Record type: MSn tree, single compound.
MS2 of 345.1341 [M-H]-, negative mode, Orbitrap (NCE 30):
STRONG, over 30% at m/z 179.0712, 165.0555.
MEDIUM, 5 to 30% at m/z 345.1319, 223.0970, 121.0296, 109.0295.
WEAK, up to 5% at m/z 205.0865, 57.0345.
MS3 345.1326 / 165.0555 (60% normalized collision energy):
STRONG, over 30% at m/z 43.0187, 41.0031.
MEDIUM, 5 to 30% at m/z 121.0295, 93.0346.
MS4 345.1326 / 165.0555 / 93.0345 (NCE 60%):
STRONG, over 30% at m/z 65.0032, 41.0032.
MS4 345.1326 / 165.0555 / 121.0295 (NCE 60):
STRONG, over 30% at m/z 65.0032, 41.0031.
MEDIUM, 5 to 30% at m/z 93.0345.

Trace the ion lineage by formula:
C19H21O6-, minus C10H12O3 gives C9H9O3-, minus C3H4O2 gives C6H5O-
C19H21O6-, minus C10H12O3 gives C9H9O3-, minus C2H4O gives C7H5O2-
1. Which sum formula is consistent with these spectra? C19H22O6
2. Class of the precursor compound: Diarylheptanoids / Linear diarylheptanoids
3. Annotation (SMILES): O=C(CCc1ccc(O)c(O)c1)CCC(O)Cc1ccc(O)c(O)c1
